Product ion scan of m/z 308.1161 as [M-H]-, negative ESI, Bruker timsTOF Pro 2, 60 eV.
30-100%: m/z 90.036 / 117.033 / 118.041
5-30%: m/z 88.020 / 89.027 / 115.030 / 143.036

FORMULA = C16H15N5O2
GROUPS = amide, benzene ring
SMILES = CC(=O)Nc1ccc(CNC(=O)c2ccc3[nH]nnc3c2)cc1
